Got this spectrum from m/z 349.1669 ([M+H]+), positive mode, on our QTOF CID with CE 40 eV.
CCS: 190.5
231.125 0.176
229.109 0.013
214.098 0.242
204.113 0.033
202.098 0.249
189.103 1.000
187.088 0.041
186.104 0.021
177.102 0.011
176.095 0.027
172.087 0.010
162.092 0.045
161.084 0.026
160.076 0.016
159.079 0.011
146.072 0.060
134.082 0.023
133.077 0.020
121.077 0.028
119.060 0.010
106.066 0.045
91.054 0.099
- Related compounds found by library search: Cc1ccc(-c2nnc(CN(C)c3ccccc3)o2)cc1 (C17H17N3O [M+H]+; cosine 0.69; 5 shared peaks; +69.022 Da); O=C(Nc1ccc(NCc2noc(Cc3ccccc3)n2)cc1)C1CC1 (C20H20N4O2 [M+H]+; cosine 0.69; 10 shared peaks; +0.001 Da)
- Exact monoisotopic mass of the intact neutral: 348.1586
- Possible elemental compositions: C18H25N2O3P (-1.9 ppm), C20H20N4O2 (+2.9 ppm), C12H21F5N4O2 (+3.3 ppm); 60 CHNOPSFCl formulas within 10 ppm
- Predicted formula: C20H20N4O2
- Give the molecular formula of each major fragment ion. 231.125 C12H15N4O+, 214.098 C12H12N3O+, 189.103 C11H13N2O+, 187.088 C11H11N2O+, 162.092 C10H12NO+, 146.072 C8H8N3+, 106.066 C7H8N+, 91.054 C7H7+
- List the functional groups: lactam, aniline nitrogen, benzene ring
- Top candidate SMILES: O=C1CCCN1c1ccc(NCc2noc(Cc3ccccc3)n2)cc1
